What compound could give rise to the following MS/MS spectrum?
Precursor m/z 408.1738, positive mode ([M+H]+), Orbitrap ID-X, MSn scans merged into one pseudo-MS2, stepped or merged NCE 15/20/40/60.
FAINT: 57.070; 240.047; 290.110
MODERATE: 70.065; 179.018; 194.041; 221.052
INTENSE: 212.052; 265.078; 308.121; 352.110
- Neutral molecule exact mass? 407.1657
- Exercise: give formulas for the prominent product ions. 352.110 C16H16F2N3O4+, 308.121 C15H16F2N3O2+, 290.110 C15H14F2N3O+, 265.078 C13H11F2N2O2+, 221.052 C11H7F2N2O+, 194.041 C10H6F2NO+, 179.018 C9H3F2NO+, 70.065 C4H8N+
- Which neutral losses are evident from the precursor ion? C4H8 (butene) to 352.110; C5H8O2 (a Boc group, as isobutene + CO2) to 308.121
- what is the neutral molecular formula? C20H23F2N3O4
- Groups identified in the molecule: amide, methoxy, carbamate, benzene ring, pyridine, piperazine, aryl fluoride
- Molecular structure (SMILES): COc1cc(C(=O)N2CCN(C(=O)OC(C)(C)C)CC2)nc2c(F)cc(F)cc12
- Compound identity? tert-butyl 4-(6,8-difluoro-4-methoxyquinoline-2-carbonyl)piperazine-1-carboxylate
